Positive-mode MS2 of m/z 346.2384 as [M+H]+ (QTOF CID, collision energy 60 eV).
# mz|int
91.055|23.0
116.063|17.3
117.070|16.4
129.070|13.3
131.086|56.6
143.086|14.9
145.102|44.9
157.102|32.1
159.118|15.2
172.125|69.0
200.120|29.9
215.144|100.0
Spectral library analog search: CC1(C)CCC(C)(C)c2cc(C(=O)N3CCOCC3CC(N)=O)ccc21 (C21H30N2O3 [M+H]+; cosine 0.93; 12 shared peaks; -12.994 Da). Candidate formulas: C21H31NO3 (+2.1 ppm), C19H33F2NS (+2.7 ppm), C15H32N5O2P (+5.1 ppm), C16H31F4NO2 (+5.9 ppm), C16H29F2N5O (-8.4 ppm); 14 CHNOPSFCl formulas within 10 ppm. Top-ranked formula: C21H31NO3. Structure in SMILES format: c1cc(C(=O)NCC2(O)CCOCC2)cc2c1C(C)(C)CCC2(C)C.
